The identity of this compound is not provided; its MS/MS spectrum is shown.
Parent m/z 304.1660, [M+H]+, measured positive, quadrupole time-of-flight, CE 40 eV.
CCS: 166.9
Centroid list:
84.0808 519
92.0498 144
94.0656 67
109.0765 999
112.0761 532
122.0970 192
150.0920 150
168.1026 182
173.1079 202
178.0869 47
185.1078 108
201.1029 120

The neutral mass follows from [M+H]+ as 304.1660 - 1.0073 = 303.1587 Da.
Entry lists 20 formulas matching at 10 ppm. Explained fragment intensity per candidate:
C16H21N3O3 +1.4 ppm, 100%
C10H22N7O2P +4.8 ppm, 97%
C9H18FN9O2 +6.5 ppm, 100%
Parsimony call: C16H21N3O3 (+1.4 ppm, RDBE 8) beats C9H18FN9O2, which covers the fragments equally but needs more heteroatom kinds.
How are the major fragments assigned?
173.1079 C11H13N2+, loss of C5H9NO3
168.1026 C9H14NO2+, loss of C7H8N2O
150.0920 C9H12NO+, loss of C7H10N2O2
122.0970 C8H12N+, loss of C8H10N2O3
112.0761 C6H10NO+, loss of C10H12N2O2
109.0765 C6H9N2+, loss of C10H13NO3
84.0808 C5H10N+, loss of C11H12N2O3; tetrahydropyridinium (piperidine type)
Which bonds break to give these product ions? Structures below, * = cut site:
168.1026 *C1CCN(C(=O)C2(O)CC2)CC1
150.0920 *C1CCN(C(=O)C2(*)CC2)CC1
109.0765 *Nc1cc(C)ccn1
84.0808 *C1CCN(*)CC1
Spectrum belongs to 1-(1-hydroxycyclopropanecarbonyl)-N-(4-methylpyridin-2-yl)piperidine-4-carboxamide (C16H21N3O3); structure given as Cc1ccnc(NC(=O)C2CCN(C(=O)C3(O)CC3)CC2)c1.
